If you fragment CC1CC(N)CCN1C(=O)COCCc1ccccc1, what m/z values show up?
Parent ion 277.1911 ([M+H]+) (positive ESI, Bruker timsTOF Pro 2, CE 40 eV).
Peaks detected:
peakList = [
    (77.0396,12),
    (79.0551,12),
    (98.0966,3),
    (103.0546,11),
    (105.0704,100)
]
